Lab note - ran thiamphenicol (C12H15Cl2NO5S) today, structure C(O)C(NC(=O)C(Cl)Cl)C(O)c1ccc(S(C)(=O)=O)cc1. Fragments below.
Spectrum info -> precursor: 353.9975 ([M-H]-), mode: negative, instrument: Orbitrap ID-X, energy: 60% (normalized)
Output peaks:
41.9981 40 CNO-
63.9620 33 O2S-
78.9855 97 CH3O2S-
82.9457 10 CHCl2-
84.0087 8 C3H2NO2-
119.0498 100 C8H7O-
121.0291 21
155.0168 12 C7H7O2S-
168.9959 33 C7H5O3S-
170.0039 9
175.0031 9
176.0064 8
185.0268 7
